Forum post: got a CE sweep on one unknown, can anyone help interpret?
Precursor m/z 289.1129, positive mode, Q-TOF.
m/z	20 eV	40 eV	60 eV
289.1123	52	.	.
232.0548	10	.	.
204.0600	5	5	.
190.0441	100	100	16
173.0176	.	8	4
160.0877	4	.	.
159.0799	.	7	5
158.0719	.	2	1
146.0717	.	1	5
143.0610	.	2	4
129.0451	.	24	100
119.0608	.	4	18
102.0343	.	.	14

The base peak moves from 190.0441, C9H8N3S+, at the lowest energy to 129.0451, C8H5N2+, at the highest.
1. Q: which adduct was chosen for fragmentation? [M+H]+
2. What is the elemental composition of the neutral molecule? C14H16N4OS
3. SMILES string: C=CCNC(=O)CSCc1nc(N)c2ccccc2n1
